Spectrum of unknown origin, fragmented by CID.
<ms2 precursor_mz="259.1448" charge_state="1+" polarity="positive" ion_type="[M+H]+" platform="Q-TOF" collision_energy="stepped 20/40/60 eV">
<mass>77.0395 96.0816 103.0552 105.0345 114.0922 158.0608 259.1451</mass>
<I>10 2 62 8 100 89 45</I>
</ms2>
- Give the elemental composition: C15H18N2O2
- Enter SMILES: OC1CCN(Cc2ncc(-c3ccccc3)o2)CC1
